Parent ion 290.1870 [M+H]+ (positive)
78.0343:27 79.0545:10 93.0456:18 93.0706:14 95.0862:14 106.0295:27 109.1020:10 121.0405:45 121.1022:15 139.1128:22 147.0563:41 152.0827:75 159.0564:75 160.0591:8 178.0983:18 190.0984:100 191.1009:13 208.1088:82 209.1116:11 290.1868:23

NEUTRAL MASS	289.1790
FORMULA	C16H23N3O2
SMILES	CNC(=O)c1cccnc1NC1CCOC2(CCCC2)C1
INSTRUMENT	Bruker timsTOF Pro 2
COLLISION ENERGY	20/40/60 eV combined
CCS	170.1
